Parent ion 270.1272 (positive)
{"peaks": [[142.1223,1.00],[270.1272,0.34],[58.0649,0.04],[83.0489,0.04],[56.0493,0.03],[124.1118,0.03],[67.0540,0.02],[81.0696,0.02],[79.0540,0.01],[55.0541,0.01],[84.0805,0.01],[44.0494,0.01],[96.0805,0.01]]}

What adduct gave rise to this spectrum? [M+H]+
Exact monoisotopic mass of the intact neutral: 269.1198
Possible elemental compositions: C12H19N3O2S (+0.5 ppm), C12H16F5N (-1.4 ppm), C10H21FNO4P (+2.6 ppm); 10 CHNOPSFCl formulas within 5 ppm
Determine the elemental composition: C12H19N3O2S
Identify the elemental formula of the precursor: C12H20N3O2S+
Fragment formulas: 142.1223 C8H16NO+; 83.0489 C5H7O+; 58.0649 C3H8N+
Give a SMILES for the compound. CC(C(=O)Nc1nccs1)N1CCC(CO)CC1
Which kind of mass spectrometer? Orbitrap ID-X
Energy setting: stepped or merged NCE 20/30/60
